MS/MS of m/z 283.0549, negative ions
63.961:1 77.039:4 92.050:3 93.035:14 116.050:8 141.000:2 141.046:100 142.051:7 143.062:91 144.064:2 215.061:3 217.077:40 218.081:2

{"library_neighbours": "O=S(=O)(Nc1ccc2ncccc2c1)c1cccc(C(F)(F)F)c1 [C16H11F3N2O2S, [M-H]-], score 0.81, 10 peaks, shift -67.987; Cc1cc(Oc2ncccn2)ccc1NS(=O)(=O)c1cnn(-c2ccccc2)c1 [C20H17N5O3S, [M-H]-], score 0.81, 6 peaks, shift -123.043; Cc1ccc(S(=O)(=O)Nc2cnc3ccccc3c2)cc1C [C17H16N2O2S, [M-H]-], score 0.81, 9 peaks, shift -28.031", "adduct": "[M-H]-", "neutral_mass": "284.0619", "formula": "C15H12N2O2S", "precursor_ion": "C15H11N2O2S-", "fragments": "143.062 C9H7N2-; 141.046 C9H5N2-; 77.039 C6H5-", "smiles": "O=S(=O)(Nc1ccc2ncccc2c1)c1ccccc1", "instrument": "Bruker timsTOF Pro 2", "collision_energy": "60 eV", "ccs": "163.2"}
